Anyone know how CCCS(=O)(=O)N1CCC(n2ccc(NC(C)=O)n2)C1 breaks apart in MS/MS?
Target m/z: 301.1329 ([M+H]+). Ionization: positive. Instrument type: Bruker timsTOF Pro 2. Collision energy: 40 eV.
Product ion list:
**tall, over 30%** 283.1230 [C12H19N4O2S+], 259.1228 [C10H19N4O2S+], 134.0713 [C7H8N3+], 108.0562 [C5H6N3+], 84.0558 [C3H6N3+], 70.0655 [C4H8N+], 68.0499 [C4H6N+]
**medium, 5 to 30%** 69.0575 [C4H7N+]
